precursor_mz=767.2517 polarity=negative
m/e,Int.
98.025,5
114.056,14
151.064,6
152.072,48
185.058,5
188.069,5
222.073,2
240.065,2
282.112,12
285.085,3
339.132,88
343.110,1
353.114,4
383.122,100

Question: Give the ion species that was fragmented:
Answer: [2M-H]-
Question: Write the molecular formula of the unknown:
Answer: C18H19F3N2O4
Question: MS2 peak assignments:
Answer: 282.112 C15H15F3NO-, 188.069 C9H9F3N-, 152.072 C8H10NO2-, 114.056 C5H8NO2-, 98.025 C4H4NO2-
Question: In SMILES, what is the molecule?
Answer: C1CN(C(=O)C2CC(=O)N(C)C2c2ccc(C(F)(F)F)cc2)CC1C(=O)O
Question: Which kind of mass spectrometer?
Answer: Bruker timsTOF Pro 2
Question: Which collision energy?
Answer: 60 eV
Question: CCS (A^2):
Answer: 261.3
